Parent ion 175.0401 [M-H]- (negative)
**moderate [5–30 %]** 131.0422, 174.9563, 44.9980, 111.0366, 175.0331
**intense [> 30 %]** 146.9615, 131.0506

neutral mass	176.0473
formula	C10H8O3
precursor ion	C10H7O3-
instrument	Orbitrap ID-X
collision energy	NCE 15
